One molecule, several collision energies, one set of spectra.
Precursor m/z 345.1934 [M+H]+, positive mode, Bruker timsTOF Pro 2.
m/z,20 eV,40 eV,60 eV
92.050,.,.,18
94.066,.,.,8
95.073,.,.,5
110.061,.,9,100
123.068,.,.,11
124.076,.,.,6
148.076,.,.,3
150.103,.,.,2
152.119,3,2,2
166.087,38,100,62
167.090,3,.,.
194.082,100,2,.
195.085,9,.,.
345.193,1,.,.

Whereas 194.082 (C10H12NO3+) is the most intense fragment under gentle conditions, 110.061 (C6H8NO+) prevails under harsh ones.
{"fragments": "194.082 C10H12NO3+, 166.087 C9H12NO2+, 110.061 C6H8NO+, 92.050 C6H6N+", "formula": "C18H24N4O3", "smiles": "Cc1ccn(CC(C)(O)C(=O)N2CCC(c3ccn[nH]3)CC2)c(=O)c1", "name": "1-{2-hydroxy-2-methyl-3-oxo-3-[4-(1H-pyrazol-5-yl)piperidin-1-yl]propyl}-4-methyl-1,2-dihydropyridin-2-one"}
